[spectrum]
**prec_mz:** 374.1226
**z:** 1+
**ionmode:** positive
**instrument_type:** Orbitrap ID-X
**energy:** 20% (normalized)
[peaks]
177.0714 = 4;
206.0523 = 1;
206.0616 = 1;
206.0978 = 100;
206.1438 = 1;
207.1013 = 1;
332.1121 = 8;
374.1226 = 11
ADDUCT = [M+H]+
FORMULA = C20H20FNO3S
SMILES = CC(=O)Oc1cc2c(s1)CCN(C(C(=O)C1CC1)c1ccccc1F)C2
NAME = Prasugrel
